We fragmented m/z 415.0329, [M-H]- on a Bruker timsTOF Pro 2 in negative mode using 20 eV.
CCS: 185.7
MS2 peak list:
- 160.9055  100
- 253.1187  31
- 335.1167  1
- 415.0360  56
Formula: C16H21BrN2O4S
Fragments: 253.1187 C12H17N2O4-, 160.9055 C4H2BrS-
Smiles: CCOC(=O)C1CCN(C(=O)C(C)NC(=O)c2ccc(Br)s2)CC1
